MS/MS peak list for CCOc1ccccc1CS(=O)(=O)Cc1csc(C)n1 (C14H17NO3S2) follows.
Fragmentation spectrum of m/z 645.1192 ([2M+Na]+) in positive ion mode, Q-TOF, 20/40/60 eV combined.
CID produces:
data = [(91.0544,3),(107.0857,3),(135.0809,23),(270.0931,3),(334.0546,100)]
